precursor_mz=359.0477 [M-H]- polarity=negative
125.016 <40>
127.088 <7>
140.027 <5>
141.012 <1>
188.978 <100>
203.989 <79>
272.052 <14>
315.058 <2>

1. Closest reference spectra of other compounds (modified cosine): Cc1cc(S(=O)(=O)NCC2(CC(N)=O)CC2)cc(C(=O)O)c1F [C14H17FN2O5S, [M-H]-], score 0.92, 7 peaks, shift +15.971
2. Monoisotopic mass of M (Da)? 360.0547
3. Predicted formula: C14H17ClN2O5S
4. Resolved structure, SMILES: Cc1c(C(=O)O)cc(Cl)cc1S(=O)(=O)N1CCC(C(N)=O)CC1
5. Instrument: Bruker timsTOF Pro 2
6. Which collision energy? 40 eV
7. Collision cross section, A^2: 171.2
